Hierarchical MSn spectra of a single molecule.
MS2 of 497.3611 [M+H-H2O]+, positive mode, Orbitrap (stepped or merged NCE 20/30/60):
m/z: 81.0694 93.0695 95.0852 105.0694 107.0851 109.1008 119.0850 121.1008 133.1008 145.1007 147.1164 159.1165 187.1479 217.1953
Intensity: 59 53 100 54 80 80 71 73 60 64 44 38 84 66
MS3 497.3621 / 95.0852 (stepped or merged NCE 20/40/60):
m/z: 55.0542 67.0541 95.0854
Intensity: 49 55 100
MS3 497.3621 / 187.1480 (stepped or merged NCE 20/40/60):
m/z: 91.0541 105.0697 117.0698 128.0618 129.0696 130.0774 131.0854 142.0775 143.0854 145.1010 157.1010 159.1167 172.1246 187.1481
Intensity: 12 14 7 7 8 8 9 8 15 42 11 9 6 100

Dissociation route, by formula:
C32H49O4+, minus C25H38O4 gives C7H11+
C32H49O4+, minus C18H30O4 gives C14H19+
formula	C32H50O5
name	3-O-acetyl-11-hydroxy-beta-boswellic acid
smiles	C(=O)(O)C1(C)C(OC(C)=O)CCC2(C)C1CCC1(C)C2C(O)C=C2C3C(C)C(C)CCC3(C)CCC21C
